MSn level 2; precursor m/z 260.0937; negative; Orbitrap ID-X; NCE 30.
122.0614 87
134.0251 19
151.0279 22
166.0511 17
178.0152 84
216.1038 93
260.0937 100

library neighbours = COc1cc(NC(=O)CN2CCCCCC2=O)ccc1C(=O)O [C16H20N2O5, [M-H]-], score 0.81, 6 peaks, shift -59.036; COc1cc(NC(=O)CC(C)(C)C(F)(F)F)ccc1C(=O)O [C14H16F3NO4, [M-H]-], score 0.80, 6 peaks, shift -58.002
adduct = [M-H]-
candidate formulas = C7H15N7O2S (+0.7 ppm), C15H11N5 (-1.8 ppm), C14H15NO4 (+3.3 ppm); 9 CHNOPSFCl formulas within 5 ppm
formula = C14H15NO4
fragments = 216.1038 C13H14NO2-, 178.0152 C8H4NO4-, 122.0614 C7H8NO-
neutral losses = CO2 (carbon dioxide) to 216.1038
smiles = COc1cc(NC(=O)C2CC=CC2)ccc1C(=O)O
name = 4-(cyclopent-3-ene-1-amido)-2-methoxybenzoic acid
